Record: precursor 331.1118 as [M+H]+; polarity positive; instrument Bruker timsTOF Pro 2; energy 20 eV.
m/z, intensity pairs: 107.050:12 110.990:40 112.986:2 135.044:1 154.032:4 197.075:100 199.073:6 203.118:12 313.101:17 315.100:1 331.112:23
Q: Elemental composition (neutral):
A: C17H18N2O3S
Q: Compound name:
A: 2-(2-hydroxyphenyl)-1-[4-(thiophene-3-carbonyl)piperazin-1-yl]ethan-1-one
Q: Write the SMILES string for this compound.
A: O=C(Cc1ccccc1O)N1CCN(C(=O)c2ccsc2)CC1
